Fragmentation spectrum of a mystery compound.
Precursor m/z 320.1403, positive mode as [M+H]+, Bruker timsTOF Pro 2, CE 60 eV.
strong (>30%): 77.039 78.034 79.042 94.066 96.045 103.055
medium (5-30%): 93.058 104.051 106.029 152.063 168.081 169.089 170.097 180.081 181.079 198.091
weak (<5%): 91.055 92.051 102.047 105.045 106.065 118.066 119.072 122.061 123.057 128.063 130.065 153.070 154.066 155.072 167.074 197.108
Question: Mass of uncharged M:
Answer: 319.1321
Question: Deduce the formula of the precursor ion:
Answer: C19H18N3O2+
Question: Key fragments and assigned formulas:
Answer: 103.055 C8H7+, 96.045 C5H6NO+, 79.042 C5H5N+, 78.034 C5H4N+, 77.039 C6H5+
Question: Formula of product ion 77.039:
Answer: C6H5+
Question: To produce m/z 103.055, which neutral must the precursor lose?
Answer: C11H11N3O2
Question: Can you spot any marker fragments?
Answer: 77.039 = phenyl
Question: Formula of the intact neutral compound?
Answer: C19H17N3O2
Question: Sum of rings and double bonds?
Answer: 13
Question: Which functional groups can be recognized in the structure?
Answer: amide; benzene ring; pyridine
Question: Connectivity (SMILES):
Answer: O=C(NC(Cn1ccccc1=O)c1ccccc1)c1ccncc1
